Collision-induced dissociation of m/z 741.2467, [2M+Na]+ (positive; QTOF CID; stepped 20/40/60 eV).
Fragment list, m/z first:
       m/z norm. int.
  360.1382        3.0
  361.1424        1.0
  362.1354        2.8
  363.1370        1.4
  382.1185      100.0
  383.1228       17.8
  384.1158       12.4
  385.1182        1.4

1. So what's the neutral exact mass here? 359.1288
2. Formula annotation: C20H22ClNO3
